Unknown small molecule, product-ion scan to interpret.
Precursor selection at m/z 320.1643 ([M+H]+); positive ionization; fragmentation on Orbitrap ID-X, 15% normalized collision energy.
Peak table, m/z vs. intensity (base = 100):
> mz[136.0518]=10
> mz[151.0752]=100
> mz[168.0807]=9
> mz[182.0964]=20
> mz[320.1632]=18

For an [M+H]+ ion, the uncharged species has mass 320.1643 - 1.0073 = 319.1570 Da.
16 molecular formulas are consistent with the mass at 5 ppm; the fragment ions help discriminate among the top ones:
C11H19F2N7O2 +0.6 ppm, 100%
C21H21NO2 -0.6 ppm, 100%
C18H22FNO3 -4.2 ppm, 100%
Equal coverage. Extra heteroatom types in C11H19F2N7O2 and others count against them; C21H21NO2 stands (-0.6 ppm, RDBE 12).
Interpretation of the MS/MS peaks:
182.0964 C13H12N+, loss of C8H10O2
168.0807 C12H10N+, loss of C9H12O2
151.0752 C9H11O2+, loss of C12H11N
136.0518 C8H8O2+, loss of C13H14N
Interpreted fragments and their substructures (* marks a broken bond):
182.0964 *CNc1ccc2c3c(cccc13)CC2
168.0807 *Nc1ccc2c3c(cccc13)CC2
151.0752 *Cc1cccc(OC)c1OC
136.0518 *c1cccc(OC)c1OC
Structure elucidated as COc1cccc(CNc2ccc3c4c(cccc24)CC3)c1OC; its formula is C21H21NO2.
